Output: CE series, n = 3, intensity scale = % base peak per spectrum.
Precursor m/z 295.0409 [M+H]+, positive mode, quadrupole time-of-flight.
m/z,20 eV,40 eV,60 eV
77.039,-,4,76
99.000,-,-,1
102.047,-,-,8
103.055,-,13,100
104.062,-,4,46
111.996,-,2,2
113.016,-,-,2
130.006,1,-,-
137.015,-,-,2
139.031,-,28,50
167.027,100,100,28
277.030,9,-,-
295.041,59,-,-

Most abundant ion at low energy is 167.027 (C9H8ClO+); at high energy it is 103.055 (C8H7+).
FRAGMENTS	167.027 C9H8ClO+; 139.031 C8H8Cl+; 104.062 C8H8+; 103.055 C8H7+; 77.039 C6H5+
FORMULA	C14H12Cl2N2O
SMILES	Cc1cc(Cl)c(C(=O)Nc2ncccc2Cl)cc1C
